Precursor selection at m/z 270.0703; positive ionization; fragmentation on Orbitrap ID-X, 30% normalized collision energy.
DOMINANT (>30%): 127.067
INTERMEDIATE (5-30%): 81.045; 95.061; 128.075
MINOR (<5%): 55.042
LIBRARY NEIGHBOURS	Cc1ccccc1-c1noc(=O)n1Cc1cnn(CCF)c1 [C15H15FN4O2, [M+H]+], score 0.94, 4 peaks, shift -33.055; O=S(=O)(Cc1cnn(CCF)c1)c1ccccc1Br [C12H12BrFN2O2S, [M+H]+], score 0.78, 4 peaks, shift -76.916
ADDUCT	[M+H]+
FORMULA	C11H12FN3O2S
GROUPS	sulfone, pyridine, pyrazole
SMILES	O=S(=O)(Cc1cnn(CCF)c1)c1ccccn1
